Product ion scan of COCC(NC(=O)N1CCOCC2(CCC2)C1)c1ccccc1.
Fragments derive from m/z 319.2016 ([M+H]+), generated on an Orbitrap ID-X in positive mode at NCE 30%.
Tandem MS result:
large (> 30 %):
142.1221 [C8H16NO+], 81.0694 [C6H9+], 135.0799 [C9H11O+]
medium (5–30 %):
88.0388 [C3H6NO2+], 62.0596, 168.1015 [C9H14NO2+], 70.0284 [C3H4NO+], 287.1748 [C17H23N2O2+], 185.1286 [C9H17N2O2+]
